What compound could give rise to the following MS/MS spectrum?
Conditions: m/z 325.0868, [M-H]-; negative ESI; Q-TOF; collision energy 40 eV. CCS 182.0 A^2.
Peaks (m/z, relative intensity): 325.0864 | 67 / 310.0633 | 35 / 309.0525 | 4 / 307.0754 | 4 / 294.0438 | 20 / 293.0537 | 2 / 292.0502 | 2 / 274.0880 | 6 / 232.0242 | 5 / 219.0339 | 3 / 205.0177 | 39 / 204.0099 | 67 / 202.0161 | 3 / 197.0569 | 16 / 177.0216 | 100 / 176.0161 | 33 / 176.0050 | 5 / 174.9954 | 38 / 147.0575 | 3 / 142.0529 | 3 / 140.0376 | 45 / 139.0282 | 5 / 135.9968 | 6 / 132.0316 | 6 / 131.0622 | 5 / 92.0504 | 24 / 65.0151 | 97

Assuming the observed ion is [M-H]-, M is 325.0868 + 1.0073 = 326.0941 Da.
Accurate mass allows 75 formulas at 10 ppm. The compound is C17H15ClN4O (+2.0 ppm, 12 rings plus double bonds).
Taking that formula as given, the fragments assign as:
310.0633 C16H11ClN4O-, loss of a methyl radical (CH3)
294.0438 C16H9ClN3O-, loss of methylamine (CH5N)
274.0880 C16H10N4O-, loss of CH4Cl
205.0177 C10H6ClN2O-, loss of C7H8N2
204.0099 C10H5ClN2O-, loss of C7H9N2
140.0376 C9H4N2-, loss of C8H10ClN2O
131.0622 C8H7N2-, loss of C9H7ClN2O
92.0504 C6H6N-, loss of C11H8ClN3O
65.0151 C3HN2-, loss of C14H13ClN2O
Fragments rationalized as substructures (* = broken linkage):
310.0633 *N(Cc1ccccn1)C(=O)c1cc(-c2ccc(Cl)cc2)n[nH]1
274.0880 *c1ccc(-c2cc(C(=O)N(*)Cc3ccccn3)[nH]n2)cc1
205.0177 *C(=O)c1cc(-c2ccc(Cl)cc2)n[nH]1
204.0099 *C(=O)c1cc(-c2ccc(Cl)cc2)n[nH]1
Result: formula C17H15ClN4O, SMILES CN(Cc1ccccn1)C(=O)c1cc(-c2ccc(Cl)cc2)n[nH]1
